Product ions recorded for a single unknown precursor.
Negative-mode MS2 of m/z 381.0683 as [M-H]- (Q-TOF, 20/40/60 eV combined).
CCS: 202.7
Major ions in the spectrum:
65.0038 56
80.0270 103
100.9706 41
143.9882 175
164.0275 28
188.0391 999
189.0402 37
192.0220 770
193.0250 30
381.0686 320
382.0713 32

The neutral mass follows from [M-H]- as 381.0683 + 1.0073 = 382.0756 Da.
The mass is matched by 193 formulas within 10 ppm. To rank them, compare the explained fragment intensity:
C10H18F4N4O3S2 -0.2 ppm, 99%
C15H13ClF2N6O2 -0.2 ppm, 99%
C17H19ClN2O4S +0.4 ppm, 99%
C12H16F2N4O6S -0.7 ppm, 99%
Fragment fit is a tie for C17H19ClN2O4S and C10H18F4N4O3S2. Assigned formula C17H19ClN2O4S (+0.4 ppm, RDBE 9).
Fragment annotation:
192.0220 C10H7ClNO-, loss of C7H11NO3S
188.0391 C7H10NO3S-, loss of C10H8ClNO
65.0038 C4HO-, loss of C13H17ClN2O3S
Matched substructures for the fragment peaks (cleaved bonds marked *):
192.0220 *C(=O)NC1CC1c1cccc(Cl)c1
188.0391 *c1cc(S(=O)(=O)N(C)C)c(C)o1
Conclusion: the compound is Cc1oc(C(=O)NC2CC2c2cccc(Cl)c2)cc1S(=O)(=O)N(C)C, formula C17H19ClN2O4S.
